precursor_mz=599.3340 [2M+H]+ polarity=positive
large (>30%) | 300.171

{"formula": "C17H21N3O2", "instrument": "Bruker timsTOF Pro 2", "collision_energy": "20 eV", "ccs": "229.1"}
